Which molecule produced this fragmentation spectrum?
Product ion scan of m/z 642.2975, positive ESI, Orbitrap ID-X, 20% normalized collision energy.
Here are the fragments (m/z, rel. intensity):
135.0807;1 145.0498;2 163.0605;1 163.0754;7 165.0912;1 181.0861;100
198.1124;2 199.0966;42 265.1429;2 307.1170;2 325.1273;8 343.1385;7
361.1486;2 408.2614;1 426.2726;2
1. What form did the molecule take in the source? [M+NH4]+
2. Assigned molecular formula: C27H44O16
3. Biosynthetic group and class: Terpenoids / Monoterpenoids / Iridoids monoterpenoids
4. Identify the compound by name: Kanokoside D
5. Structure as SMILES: CC(C)CC(=O)OC1OC=C(COC2OC(COC3OC(CO)C(O)C(O)C3O)C(O)C(O)C2O)C2CC(O)C(CO)C12
6. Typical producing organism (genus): Valeriana
